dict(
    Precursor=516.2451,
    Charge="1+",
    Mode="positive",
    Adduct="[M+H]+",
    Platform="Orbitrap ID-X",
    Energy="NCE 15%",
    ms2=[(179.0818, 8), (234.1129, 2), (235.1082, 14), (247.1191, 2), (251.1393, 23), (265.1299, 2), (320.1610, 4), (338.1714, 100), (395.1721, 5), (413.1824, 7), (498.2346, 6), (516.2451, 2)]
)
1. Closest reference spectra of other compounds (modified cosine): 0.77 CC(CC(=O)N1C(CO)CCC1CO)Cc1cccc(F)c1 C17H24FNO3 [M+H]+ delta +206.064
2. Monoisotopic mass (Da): 515.2380
3. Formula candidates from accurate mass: C25H33N5O7 (-0.3 ppm), C22H42FNO7S2 (-1.6 ppm), C25H36ClF2N3O4 (+3.1 ppm), C29H30F5N3 (+3.6 ppm), C14H34F4N9O5P (+4.2 ppm); 123 CHNOPSFCl formulas within 5 ppm
4. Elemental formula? C25H33N5O7
5. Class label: Organic acids and derivatives > Peptidomimetics > Hybrid peptides
6. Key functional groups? carboxylic acid, amide, alcohol, benzene ring
7. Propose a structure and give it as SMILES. CCC(NC(=O)CC(NC(=O)C(CO)NC(=O)C(CC)NC(=O)c1ccc[nH]1)c1ccccc1)C(=O)O
8. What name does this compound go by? Asterinin D
9. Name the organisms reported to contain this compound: Aster tataricus
